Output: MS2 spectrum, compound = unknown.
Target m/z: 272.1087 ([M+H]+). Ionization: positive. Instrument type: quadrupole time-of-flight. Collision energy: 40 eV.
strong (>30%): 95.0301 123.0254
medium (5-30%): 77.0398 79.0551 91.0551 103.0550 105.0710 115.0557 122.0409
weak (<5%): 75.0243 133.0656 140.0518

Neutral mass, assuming [M+H]+: 272.1087 - 1.0073 = 271.1014 Da.
23 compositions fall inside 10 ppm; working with C16H14FNO2 (+2.1 ppm; RDBE 10).
Interpretation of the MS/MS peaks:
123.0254 C7H4FO+, loss of C9H11NO
122.0409 C7H5FN+, loss of C9H10O2
95.0301 C6H4F+, loss of C10H11NO2
Fragment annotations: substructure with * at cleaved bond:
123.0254 *C(=O)c1cccc(F)c1
95.0301 *c1cccc(F)c1
These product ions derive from O=C(NC1(c2ccccc2)COC1)c1cccc(F)c1, molecular formula C16H14FNO2.
